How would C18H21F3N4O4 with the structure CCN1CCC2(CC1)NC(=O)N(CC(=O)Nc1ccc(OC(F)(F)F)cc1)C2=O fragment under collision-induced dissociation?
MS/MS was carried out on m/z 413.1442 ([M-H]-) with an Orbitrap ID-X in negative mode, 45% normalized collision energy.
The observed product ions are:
41.9980:31 84.9901:6 136.0394:5 176.0320:41 193.0972:16 196.1080:40 210.1237:100 231.0376:42 233.0532:6 259.0328:5 370.1368:9 413.1427:20
